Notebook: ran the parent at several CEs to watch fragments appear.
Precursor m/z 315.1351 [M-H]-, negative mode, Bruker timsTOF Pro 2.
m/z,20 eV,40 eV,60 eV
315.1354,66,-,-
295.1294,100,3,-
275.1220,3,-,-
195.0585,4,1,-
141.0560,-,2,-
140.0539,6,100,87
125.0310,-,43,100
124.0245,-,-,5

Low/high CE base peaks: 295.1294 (C15H20FN2OS-) / 125.0310 (C6H7NS-).
Q: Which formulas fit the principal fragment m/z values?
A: 295.1294 C15H20FN2OS-; 140.0539 C7H10NS-; 125.0310 C6H7NS-
Q: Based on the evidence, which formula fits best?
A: C15H22F2N2OS
Q: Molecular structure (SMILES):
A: c1(C(C)(C)C)csc(CNC(=O)C2CCC(F)(F)CC2)n1
Q: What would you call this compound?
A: N-[(4-tert-butyl-1,3-thiazol-2-yl)methyl]-4,4-difluorocyclohexane-1-carboxamide
